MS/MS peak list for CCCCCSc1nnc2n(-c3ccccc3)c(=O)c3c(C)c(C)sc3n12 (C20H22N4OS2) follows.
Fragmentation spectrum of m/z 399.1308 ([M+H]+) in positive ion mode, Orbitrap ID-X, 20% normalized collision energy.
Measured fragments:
46.065 2
329.052 14 C15H13N4OS2+
399.131 100 C20H23N4OS2+
